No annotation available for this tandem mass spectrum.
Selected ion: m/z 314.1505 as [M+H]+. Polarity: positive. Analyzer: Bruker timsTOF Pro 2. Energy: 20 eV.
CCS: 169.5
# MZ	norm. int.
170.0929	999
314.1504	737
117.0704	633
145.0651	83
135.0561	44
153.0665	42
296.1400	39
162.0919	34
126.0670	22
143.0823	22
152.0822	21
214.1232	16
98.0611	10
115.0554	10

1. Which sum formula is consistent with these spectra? C17H19N3O3
2. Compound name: N-[(3S,4S)-4-(1H-pyrazol-4-yloxy)oxolan-3-yl]-2,3-dihydro-1H-indene-2-carboxamide
3. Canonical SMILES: O=C(NC1COCC1Oc1cn[nH]c1)C1Cc2ccccc2C1
